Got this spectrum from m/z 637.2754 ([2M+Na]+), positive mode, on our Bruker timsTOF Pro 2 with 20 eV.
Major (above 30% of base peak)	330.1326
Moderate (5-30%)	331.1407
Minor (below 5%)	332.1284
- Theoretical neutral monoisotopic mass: 307.1433
- Which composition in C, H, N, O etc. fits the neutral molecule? C17H17N5O
- Which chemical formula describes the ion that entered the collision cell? C34H34N10NaO2+
- Interpreted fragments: 330.1326 C17H17N5NaO+
